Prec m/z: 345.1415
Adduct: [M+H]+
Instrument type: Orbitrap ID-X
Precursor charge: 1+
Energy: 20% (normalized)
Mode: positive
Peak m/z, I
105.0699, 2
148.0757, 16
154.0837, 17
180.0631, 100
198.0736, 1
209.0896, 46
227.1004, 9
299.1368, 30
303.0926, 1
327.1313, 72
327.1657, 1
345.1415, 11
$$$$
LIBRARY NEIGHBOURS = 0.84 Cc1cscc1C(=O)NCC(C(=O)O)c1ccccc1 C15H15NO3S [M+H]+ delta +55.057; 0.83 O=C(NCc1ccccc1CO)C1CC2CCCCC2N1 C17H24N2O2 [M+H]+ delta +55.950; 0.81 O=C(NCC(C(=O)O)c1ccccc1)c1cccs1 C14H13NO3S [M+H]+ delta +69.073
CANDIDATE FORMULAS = C14H21F5N2S (-1.0 ppm), C22H20N2S (-1.4 ppm), C16H19F3N2O3 (-1.6 ppm), C11H25N2O8P (-1.8 ppm), C13H20N4O7 (+3.0 ppm); 38 CHNOPSFCl formulas within 5 ppm
FORMULA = C16H19F3N2O3
NEUTRAL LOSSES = H2O (water) to 327.1313; CH2O2 (formic acid (or H2O + CO)) to 299.1368
SMILES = O=C(O)C(CNC(=O)N1CCC(C(F)(F)F)CC1)c1ccccc1
